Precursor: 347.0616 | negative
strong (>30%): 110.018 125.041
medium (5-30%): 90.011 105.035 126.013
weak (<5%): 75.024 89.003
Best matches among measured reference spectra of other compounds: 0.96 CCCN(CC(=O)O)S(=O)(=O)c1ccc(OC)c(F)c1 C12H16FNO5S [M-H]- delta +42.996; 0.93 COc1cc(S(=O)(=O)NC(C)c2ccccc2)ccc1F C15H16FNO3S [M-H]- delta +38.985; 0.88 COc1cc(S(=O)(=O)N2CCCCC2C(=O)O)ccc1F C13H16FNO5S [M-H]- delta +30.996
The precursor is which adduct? [M-H]-
Which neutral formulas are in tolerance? C15H13FN4O3S (-1.0 ppm), C14H18ClFN2O3S (-6.3 ppm), C12H17ClN4O4S (+8.5 ppm); 119 CHNOPSFCl formulas within 10 ppm
Provide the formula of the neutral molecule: C15H13FN4O3S
Best-matching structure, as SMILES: COc1ccc(S(=O)(=O)Nc2cc(-c3ccncc3)n[nH]2)cc1F
Instrument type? Bruker timsTOF Pro 2
Collision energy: 60 eV
CCS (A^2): 179.2
